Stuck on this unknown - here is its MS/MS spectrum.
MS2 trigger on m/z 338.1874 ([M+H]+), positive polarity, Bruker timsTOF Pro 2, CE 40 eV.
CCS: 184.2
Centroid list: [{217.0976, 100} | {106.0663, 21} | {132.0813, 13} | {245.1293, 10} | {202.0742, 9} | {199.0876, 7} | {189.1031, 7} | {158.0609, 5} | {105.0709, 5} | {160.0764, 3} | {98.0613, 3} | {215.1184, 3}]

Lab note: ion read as [M+H]+, so M = 338.1874 - 1.0073 = 337.1801 Da.
10 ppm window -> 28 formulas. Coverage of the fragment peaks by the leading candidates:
C17H24FN3O3 -0.1 ppm, 96%
C20H23N3O2 +3.3 ppm, 100%
C15H24ClN7 +5.8 ppm, 98%
C13H20FN9O +7.8 ppm, 100%
Fragment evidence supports C20H23N3O2 and C13H20FN9O equally; accepted formula C20H23N3O2 at +3.3 ppm with RDBE 11.
Key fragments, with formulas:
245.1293 C14H17N2O2+, loss of C6H7N
217.0976 C12H13N2O2+, loss of C8H11N
202.0742 C11H10N2O2+, loss of C9H14N
199.0876 C12H11N2O+, loss of C8H13NO
189.1031 C11H13N2O+, loss of C9H11NO
158.0609 C10H8NO+, loss of C10H16N2O
132.0813 C9H10N+, loss of C11H14N2O2
106.0663 C7H8N+, loss of C13H16N2O2
105.0709 C8H9+, loss of C12H15N3O2
Fragment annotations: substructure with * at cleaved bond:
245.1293 *CCC(C(*)=O)N(C)C(=O)Nc1c(C)cccc1C
217.0976 *C(=O)N(C)C1CCN(c2ccccc2)C1=O
202.0742 *C(=O)N(*)C1CCN(c2ccccc2)C1=O
189.1031 *N(C)C1CCN(c2ccccc2)C1=O
Structure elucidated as Cc1cccc(C)c1NC(=O)N(C)C1CCN(c2ccccc2)C1=O; its formula is C20H23N3O2.
